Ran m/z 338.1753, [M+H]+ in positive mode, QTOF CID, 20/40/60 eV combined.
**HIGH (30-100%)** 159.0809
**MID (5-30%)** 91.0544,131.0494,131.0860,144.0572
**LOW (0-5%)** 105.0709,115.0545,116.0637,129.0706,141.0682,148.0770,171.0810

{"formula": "C21H23NO3", "smiles": "c1ccc(COC)cc1CC(=O)NC(C)c1oc2ccccc2c1C"}
